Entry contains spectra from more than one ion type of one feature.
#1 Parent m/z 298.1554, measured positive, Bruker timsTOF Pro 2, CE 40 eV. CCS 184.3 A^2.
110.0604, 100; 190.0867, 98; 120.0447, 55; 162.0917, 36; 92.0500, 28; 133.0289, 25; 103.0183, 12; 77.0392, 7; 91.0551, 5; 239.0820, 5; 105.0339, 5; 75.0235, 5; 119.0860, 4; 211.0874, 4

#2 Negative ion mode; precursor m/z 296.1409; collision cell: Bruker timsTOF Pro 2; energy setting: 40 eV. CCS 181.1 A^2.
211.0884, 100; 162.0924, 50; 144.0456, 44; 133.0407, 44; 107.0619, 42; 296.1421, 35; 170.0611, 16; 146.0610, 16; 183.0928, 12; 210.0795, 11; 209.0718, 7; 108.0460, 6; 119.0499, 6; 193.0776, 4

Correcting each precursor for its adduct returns 297.1481 from 298.1554 as [M+H]+, 297.1482 from 296.1409 as [M-H]-.
FORMULA	C17H19N3O2
FRAGMENTS	from the [M-H]- precursor, 211.0884 C13H11N2O-; 162.0924 C10H12NO-; 144.0456 C9H6NO-; 133.0407 C7H5N2O-; 107.0619 C6H7N2-
SMILES	CCCNC(=O)c1cccc(C(=O)Nc2ccnc(C)c2)c1
